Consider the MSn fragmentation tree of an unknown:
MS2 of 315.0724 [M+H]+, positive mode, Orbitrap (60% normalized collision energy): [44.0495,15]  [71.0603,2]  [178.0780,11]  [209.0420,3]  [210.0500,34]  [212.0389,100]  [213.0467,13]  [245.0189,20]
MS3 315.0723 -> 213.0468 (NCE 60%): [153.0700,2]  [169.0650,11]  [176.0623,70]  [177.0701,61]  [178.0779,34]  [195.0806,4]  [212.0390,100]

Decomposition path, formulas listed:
C17H16ClN2S+ -(C3H6N2S)-> C14H10Cl+
{"formula": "C17H15ClN2S", "smiles": "Clc1ccc2c(c1)C(C1=NCCN1)c1ccccc1CS2"}
